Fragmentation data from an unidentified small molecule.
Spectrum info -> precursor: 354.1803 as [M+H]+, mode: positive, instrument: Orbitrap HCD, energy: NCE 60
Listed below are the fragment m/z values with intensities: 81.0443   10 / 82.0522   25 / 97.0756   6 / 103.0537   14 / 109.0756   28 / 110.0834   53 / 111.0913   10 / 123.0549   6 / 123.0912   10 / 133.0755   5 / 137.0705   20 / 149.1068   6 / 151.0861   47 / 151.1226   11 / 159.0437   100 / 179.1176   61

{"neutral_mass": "353.1739", "precursor_ion": "C20H24N3O3+", "formula": "C20H23N3O3", "groups": "amide; benzene ring; furan; imidazole", "smiles": "CCn1ccnc1C1OCCCC1NC(=O)c1oc2ccccc2c1C"}
